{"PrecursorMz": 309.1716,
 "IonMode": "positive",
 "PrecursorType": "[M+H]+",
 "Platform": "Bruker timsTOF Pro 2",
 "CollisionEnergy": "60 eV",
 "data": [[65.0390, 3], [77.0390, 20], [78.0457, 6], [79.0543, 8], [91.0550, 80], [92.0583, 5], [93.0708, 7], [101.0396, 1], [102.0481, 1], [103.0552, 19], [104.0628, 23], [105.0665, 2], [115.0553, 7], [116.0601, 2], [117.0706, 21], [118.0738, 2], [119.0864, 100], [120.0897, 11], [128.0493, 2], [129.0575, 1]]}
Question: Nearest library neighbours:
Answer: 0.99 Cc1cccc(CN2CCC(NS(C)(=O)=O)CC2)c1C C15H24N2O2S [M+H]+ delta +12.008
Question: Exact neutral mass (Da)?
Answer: 308.1637
Question: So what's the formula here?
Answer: C18H20N4O
Question: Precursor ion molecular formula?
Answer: C18H21N4O+
Question: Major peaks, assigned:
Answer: 119.0864 C9H11+, 104.0628 C8H8+, 91.0550 C7H7+
Question: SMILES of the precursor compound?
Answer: Cc1ccc(CNc2ccc(-n3cc(CO)nn3)cc2)c(C)c1
